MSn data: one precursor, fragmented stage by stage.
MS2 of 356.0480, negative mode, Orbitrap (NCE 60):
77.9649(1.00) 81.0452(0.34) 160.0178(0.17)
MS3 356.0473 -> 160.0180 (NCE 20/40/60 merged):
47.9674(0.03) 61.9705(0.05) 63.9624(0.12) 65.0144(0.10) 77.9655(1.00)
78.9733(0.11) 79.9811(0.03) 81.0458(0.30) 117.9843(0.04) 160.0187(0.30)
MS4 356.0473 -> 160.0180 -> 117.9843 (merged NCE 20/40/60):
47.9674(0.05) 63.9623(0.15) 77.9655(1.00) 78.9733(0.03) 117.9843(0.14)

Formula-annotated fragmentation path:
C14H15ClN3O4S- -(C10H9ClO2)-> C4H6N3O2S- -(C2H4N)-> C2H2N2O2S-
Question: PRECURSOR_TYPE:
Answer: [M-H]-
Question: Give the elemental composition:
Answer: C14H16ClN3O4S
Question: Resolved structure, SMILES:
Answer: Cn1cc(S(=O)(=O)NCC(Cc2cccc(Cl)c2)C(=O)O)cn1
